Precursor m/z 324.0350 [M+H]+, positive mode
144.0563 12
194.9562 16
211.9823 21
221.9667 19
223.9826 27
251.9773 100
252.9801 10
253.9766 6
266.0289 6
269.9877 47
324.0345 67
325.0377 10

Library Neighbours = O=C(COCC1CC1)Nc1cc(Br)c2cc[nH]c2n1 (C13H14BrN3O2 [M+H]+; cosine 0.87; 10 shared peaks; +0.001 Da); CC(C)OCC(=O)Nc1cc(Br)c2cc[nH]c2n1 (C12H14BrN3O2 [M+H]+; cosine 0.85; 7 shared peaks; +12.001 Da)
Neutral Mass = 323.0269
Formula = C13H14BrN3O2
Fragments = 269.9877 C9H9BrN3O2+, 251.9773 C9H7BrN3O+, 223.9826 C8H7BrN3+
Smiles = O=C(COCC1CC1)Nc1ncc2[nH]ccc2c1Br
Instrument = Bruker timsTOF Pro 2
Collision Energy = 20/40/60 eV combined
Ccs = 164.2
